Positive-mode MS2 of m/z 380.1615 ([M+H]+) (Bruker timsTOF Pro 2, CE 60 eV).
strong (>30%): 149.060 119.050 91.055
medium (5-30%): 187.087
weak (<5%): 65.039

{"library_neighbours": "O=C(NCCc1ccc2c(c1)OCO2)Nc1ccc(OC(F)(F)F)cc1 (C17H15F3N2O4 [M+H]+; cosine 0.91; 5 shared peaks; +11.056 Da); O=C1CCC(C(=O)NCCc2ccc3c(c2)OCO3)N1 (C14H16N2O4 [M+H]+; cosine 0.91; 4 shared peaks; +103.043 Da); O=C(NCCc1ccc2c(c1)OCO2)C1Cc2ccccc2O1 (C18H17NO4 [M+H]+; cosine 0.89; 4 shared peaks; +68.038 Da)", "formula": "C21H21N3O4", "fragments": "187.087 C11H11N2O+; 149.060 C9H9O2+; 119.050 C8H7O+; 91.055 C7H7+; 65.039 C5H5+", "smiles": "CC(NC(=O)CCCc1nc2ccccc2c(=O)[nH]1)c1ccc2c(c1)OCO2"}
